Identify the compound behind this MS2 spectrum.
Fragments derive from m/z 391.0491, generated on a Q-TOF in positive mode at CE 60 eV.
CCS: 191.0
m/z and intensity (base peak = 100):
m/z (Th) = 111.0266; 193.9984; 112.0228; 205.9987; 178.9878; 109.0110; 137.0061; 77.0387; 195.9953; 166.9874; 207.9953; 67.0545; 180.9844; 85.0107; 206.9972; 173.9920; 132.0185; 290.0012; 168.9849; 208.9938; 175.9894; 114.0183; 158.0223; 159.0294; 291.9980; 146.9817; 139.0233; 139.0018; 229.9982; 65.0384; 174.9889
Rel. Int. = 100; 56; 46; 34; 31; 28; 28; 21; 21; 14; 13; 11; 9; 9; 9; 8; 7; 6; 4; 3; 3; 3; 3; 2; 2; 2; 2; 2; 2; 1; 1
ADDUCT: [M+H]+
FORMULA: C16H14ClF3N2O2S
SMILES: s1cccc1C(CC(=O)Nc1ccc(Cl)c(C(F)(F)F)c1)NC(C)=O
